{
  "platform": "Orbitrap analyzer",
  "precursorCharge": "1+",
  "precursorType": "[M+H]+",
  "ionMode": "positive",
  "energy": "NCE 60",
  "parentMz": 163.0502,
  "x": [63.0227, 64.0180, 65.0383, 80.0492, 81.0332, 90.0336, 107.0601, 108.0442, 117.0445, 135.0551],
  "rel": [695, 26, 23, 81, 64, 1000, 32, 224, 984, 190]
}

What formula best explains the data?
C8H6N2O2
Structure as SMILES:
O=C(O)c1cc2cccn2cn1
